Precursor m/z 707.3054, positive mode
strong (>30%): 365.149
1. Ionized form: [2M+Na]+
2. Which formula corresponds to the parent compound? C19H22N2O4
3. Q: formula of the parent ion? C38H44N4NaO8+
4. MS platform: Bruker timsTOF Pro 2
5. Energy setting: 40 eV
6. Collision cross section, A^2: 260.0
